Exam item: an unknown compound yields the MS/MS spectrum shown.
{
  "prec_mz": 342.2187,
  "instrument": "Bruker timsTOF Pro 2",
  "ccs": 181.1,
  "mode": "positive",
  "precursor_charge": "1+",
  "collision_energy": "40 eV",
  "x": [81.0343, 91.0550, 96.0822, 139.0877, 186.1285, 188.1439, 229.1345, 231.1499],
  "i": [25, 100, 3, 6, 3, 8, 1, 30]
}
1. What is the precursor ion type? [M+H]+
2. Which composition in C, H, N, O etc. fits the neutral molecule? C20H27N3O2
3. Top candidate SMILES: CN(Cc1ccco1)C(=O)NCC1CCN(Cc2ccccc2)CC1
